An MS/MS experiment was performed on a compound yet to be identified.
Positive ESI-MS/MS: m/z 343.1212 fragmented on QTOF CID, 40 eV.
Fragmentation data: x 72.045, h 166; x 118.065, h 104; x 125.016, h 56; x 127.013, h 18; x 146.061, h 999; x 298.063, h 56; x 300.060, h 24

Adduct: [M+H]+
Formula: C19H19ClN2O2
Groups: amide, benzene ring, aryl chloride
Smiles: CN(C)C(=O)c1ccc2c(c1)CCN2C(=O)Cc1ccc(Cl)cc1
